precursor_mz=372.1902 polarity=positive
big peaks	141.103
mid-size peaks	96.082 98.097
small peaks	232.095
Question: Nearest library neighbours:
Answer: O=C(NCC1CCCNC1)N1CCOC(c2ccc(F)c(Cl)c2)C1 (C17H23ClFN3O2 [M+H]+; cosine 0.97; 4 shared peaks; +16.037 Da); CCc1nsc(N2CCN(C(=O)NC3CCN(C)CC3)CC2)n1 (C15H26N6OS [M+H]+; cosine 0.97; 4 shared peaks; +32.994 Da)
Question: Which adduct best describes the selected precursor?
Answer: [M+H]+
Question: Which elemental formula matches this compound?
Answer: C18H24F3N3O2
Question: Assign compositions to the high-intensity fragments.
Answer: 141.103 C7H13N2O+; 98.097 C6H12N+; 96.082 C6H10N+
Question: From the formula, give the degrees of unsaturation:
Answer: 7
Question: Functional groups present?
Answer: secondary amine; urea; benzene ring; piperidine; morpholine; trifluoromethyl
Question: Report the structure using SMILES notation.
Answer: O=C(NCC1CCCNC1)N1CCOC(c2ccc(C(F)(F)F)cc2)C1
Question: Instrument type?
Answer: Bruker timsTOF Pro 2
Question: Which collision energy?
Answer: 40 eV
Question: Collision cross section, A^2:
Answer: 173.8
